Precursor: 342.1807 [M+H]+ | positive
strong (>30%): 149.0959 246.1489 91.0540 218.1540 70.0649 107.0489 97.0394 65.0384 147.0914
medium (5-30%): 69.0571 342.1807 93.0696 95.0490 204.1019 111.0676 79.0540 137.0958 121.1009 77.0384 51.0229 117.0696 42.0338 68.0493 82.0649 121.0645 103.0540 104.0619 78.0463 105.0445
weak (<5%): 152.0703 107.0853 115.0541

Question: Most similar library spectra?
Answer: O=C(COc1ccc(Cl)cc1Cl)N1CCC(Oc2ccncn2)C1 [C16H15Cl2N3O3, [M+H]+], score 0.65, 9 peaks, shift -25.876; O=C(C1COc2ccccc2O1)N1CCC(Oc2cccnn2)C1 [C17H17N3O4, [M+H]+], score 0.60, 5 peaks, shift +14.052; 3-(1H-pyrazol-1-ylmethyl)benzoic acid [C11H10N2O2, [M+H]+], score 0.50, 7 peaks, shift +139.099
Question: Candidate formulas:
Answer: C16H27ClF3NO (+0.3 ppm), C17H25F2N3S (-0.9 ppm), C19H23N3O3 (-1.5 ppm), C16H24FN3O4 (-4.9 ppm); 21 CHNOPSFCl formulas within 5 ppm
Question: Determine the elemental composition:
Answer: C19H23N3O3
Question: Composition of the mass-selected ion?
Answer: C19H24N3O3+
Question: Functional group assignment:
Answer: amide; benzene ring; pyrrolidine; pyrimidine
Question: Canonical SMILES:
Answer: CC(C)c1ccc(OCC(=O)N2CCC(Oc3ncccn3)C2)cc1
Question: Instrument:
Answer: Orbitrap ID-X, MSn scans merged into one pseudo-MS2
Question: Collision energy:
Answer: stepped or merged NCE 20/30/40/60
